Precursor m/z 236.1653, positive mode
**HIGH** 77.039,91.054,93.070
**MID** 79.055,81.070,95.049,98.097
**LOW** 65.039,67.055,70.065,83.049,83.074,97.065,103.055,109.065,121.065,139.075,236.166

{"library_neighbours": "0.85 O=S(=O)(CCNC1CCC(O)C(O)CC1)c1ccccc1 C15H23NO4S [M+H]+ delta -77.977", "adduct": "[M+H-H2O]+", "formula": "C14H23NO3", "fragments": "93.070 C7H9+; 91.054 C7H7+; 77.039 C6H5+", "smiles": "C1CC1(CO)CN(C)C(=O)C1CC12CCOCC2", "instrument": "Bruker timsTOF Pro 2", "collision_energy": "40 eV", "ccs": "153.6"}
